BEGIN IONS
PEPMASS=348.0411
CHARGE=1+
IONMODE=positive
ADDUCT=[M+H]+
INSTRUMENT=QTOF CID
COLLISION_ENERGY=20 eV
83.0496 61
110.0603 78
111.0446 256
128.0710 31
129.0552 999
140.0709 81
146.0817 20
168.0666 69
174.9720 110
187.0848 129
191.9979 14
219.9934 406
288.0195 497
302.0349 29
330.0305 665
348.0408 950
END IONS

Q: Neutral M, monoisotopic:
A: 347.0327
Q: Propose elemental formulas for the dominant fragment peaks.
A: 330.0305 C14H14Cl2NO4+; 288.0195 C12H12Cl2NO3+; 219.9934 C8H8Cl2NO2+; 129.0552 C6H9O3+; 111.0446 C6H7O2+
Q: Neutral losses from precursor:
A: H2O (water) to 330.0305, C2H4O2 (acetic acid) to 288.0195
Q: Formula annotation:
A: C14H15Cl2NO5
Q: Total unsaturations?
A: 7
Q: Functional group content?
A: carboxylic acid; amide; benzene ring; aryl chloride
Q: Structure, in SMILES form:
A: O=C(O)CC1(NC(=O)COc2ccc(Cl)cc2Cl)CCOC1
